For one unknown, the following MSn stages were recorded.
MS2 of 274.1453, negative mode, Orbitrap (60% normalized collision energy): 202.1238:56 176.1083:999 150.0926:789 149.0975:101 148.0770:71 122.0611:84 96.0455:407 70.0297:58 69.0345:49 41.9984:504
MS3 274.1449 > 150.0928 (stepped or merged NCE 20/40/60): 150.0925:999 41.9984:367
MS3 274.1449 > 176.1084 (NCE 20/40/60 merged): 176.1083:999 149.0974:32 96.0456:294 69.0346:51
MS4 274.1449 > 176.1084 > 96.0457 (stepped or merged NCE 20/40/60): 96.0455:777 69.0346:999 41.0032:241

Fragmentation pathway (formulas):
C16H20NO3- -(C7H8O2)-> C9H12NO-
C16H20NO3- -(C5H6O2)-> C11H14NO- -(C6H8)-> C5H6NO-
{"adduct": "[M-H]-", "formula": "C16H21NO3", "smiles": "O=C(O)C1CC=CC(NC(=O)C2CC3C=CC2CC3)C1", "name": "(1RS,5SR)-5-[(1RS&,2RS&,4RS&)-bicyclo[2.2.2]oct-5-ene-2-amido]cyclohex-3-ene-1-carboxylic acid"}
